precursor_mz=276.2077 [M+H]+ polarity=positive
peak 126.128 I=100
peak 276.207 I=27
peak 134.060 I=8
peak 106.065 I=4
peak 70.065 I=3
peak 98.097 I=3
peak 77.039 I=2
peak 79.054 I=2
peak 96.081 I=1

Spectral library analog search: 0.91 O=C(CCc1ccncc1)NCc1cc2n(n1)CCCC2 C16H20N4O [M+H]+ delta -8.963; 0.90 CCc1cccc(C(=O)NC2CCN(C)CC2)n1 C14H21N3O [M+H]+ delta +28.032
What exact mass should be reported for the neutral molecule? 275.1998
Deduce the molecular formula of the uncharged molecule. C16H25N3O
Label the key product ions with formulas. 134.060 C8H8NO+; 126.128 C8H16N+; 106.065 C7H8N+; 70.065 C4H8N+
Assigned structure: CN1CCC(CCNCc2cccc(C(N)=O)c2)CC1
Instrument: Bruker timsTOF Pro 2
Collision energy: 20/40/60 eV combined
Collision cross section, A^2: 161.0
